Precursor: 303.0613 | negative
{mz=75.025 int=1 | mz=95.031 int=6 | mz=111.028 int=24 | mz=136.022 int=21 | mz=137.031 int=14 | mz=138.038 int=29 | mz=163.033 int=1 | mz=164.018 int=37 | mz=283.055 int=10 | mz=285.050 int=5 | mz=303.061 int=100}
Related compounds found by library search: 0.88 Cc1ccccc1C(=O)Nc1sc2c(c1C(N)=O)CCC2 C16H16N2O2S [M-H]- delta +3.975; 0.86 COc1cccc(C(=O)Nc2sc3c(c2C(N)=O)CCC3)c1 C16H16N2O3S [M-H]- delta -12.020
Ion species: [M-H]-
Formula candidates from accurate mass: C23H9F (-0.8 ppm), C8H13FN8S2 (-0.9 ppm), C15H13FN2O2S (+1.3 ppm), C9H19Cl2FN4S (-1.9 ppm), C11H19ClF2O3S (-8.5 ppm); 64 CHNOPSFCl formulas within 10 ppm
So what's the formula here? C15H13FN2O2S
Detected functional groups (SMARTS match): amide, benzene ring, thiophene, aryl fluoride
Candidate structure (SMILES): NC(=O)c1c(NC(=O)c2ccccc2F)sc2c1CCC2
MS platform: Bruker timsTOF Pro 2
Which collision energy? 20/40/60 eV combined
CCS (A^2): 168.2
